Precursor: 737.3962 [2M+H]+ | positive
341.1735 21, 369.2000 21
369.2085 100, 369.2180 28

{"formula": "C19H24N6O2", "instrument": "Bruker timsTOF Pro 2", "collision_energy": "60 eV", "ccs": "286.4"}
